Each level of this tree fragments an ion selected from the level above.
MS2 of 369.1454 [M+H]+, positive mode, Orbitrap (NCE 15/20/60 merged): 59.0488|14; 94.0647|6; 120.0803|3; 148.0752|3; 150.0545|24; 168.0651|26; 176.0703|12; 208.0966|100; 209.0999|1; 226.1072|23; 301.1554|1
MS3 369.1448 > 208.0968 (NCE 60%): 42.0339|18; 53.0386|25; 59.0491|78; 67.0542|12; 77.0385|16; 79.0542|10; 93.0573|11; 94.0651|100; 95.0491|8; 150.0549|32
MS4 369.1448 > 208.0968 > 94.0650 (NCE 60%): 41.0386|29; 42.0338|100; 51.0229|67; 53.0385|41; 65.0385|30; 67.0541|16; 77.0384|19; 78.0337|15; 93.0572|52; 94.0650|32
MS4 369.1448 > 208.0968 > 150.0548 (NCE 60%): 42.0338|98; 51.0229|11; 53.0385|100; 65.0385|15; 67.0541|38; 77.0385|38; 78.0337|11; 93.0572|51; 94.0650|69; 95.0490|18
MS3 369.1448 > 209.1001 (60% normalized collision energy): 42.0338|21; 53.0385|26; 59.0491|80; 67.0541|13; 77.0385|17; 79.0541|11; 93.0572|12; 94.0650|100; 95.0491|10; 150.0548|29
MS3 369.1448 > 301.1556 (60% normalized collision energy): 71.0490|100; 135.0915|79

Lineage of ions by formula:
C20H21N2O5+ -(C9H7NO2)-> C11H14NO3+ -(C5H6O3)-> C6H8N+
C20H21N2O5+ -(C9H7NO2)-> C11H14NO3+ -(C3H6O)-> C8H8NO2+
What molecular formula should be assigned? C20H20N2O5. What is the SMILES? COCCn1c(C)cc(C)c(C(=O)Nc2ccc3occc(=O)c3c2)c1=O. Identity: 1-(2-methoxyethyl)-4,6-dimethyl-2-oxo-N-(4-oxo-4H-chromen-6-yl)-1,2-dihydro-3-pyridinecarboxamide.
